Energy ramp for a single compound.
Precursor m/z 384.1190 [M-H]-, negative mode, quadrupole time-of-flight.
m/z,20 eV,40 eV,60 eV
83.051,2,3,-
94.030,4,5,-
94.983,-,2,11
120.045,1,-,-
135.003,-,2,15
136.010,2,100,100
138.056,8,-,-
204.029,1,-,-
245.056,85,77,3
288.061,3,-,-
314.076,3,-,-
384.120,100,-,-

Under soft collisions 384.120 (C20H19FN3O2S-) leads; under hard collisions 136.010 (C6H4N2S-) leads.
fragments	245.056 C13H10FN2S-, 136.010 C6H4N2S-, 135.003 C6H3N2S-
formula	C20H20FN3O2S
smiles	Cc1nn(Cc2ccc(F)cc2)c2sc(C(=O)NC3CC34CC(O)C4)cc12
name	1-[(4-fluorophenyl)methyl]-N-{5-hydroxyspiro[2.3]hexan-1-yl}-3-methyl-1H-thieno[2,3-c]pyrazole-5-carboxamide
